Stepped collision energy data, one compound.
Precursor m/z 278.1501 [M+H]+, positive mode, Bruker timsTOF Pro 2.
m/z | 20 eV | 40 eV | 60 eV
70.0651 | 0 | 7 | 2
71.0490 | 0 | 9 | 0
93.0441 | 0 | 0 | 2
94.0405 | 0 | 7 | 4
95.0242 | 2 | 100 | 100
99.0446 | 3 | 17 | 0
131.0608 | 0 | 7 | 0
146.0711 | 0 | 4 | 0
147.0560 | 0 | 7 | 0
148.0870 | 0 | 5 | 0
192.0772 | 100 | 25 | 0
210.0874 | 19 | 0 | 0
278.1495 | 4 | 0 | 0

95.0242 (C4H3N2O+) becomes the base peak at high energy, while 192.0772 (C9H10N3O2+) holds that role at low energy.
Question: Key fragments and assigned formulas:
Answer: 210.0874 C9H12N3O3+; 192.0772 C9H10N3O2+; 99.0446 C5H7O2+; 95.0242 C4H3N2O+
Question: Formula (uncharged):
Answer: C14H19N3O3
Question: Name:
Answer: (1s,3s)-3-(1-cyclopentyl-1H-pyrazole-5-amido)cyclobutane-1-carboxylic acid
Question: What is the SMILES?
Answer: O=C(NC1CC(C(=O)O)C1)c1ccnn1C1CCCC1
